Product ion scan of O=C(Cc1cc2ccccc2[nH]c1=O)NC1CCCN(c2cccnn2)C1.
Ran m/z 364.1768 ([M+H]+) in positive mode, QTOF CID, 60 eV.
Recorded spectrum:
81.045 : 6 = C4H5N2+
108.056 : 25 = C5H6N3+
120.056 : 11 = C6H6N3+
130.066 : 71 = C9H8N+
134.072 : 25 = C7H8N3+
158.060 : 100 = C10H8NO+
162.103 : 41 = C9H12N3+
